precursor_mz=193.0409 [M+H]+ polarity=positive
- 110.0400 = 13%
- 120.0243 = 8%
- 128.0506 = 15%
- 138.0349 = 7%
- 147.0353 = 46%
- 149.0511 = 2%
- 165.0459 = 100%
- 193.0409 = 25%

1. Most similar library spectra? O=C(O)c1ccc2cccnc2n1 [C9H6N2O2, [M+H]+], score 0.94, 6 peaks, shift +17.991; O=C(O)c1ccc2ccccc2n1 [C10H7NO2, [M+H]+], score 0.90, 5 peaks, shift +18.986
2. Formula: C9H5FN2O2
3. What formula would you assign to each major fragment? 165.0459 C8H6FN2O+; 147.0353 C8H4FN2+
4. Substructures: carboxylic acid; pyridine; aryl fluoride
5. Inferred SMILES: O=C(O)c1ccnc2cc(F)cnc12
6. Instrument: Orbitrap ID-X
7. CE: NCE 45
